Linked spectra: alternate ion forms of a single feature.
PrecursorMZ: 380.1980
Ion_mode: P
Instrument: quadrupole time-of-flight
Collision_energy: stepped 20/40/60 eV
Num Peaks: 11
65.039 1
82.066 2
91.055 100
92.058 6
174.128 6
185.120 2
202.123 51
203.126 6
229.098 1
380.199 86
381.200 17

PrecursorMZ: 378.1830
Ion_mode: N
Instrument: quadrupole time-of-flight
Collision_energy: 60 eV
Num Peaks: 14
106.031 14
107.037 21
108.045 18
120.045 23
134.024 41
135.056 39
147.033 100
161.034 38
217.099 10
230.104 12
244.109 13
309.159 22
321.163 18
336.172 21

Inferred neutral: 379.1907 from 380.1980 as [M+H]+, 379.1903 from 378.1830 as [M-H]-
1. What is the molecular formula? C22H25N3O3
2. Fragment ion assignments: from the [M+H]+ precursor, 202.123 C13H16NO+; 174.128 C12H16N+; 91.055 C7H7+
3. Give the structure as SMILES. CN1C(=O)COc2ccc(NC(=O)C3CCN(Cc4ccccc4)CC3)cc21
